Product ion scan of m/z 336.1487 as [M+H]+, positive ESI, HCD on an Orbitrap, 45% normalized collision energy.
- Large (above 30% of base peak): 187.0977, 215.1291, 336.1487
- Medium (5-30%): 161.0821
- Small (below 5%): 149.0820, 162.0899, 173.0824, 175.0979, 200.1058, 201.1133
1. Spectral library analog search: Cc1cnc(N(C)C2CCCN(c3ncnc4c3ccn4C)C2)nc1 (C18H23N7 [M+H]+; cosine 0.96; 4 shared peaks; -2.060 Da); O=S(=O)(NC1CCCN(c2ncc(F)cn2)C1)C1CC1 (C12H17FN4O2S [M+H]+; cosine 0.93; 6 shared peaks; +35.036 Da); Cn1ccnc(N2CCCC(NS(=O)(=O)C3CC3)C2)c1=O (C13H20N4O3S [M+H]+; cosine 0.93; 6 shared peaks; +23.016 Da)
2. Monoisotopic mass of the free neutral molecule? 335.1416
3. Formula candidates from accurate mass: C15H21N5O2S (-0.5 ppm), C14H23ClFN3O3 (+0.7 ppm), C13H15F2N9 (-1.3 ppm), C10H16F3N9O (-4.7 ppm); 23 CHNOPSFCl formulas within 5 ppm
4. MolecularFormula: C15H21N5O2S
5. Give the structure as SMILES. Cn1ccc2c(N3CCCC(NS(=O)(=O)C4CC4)C3)ncnc21
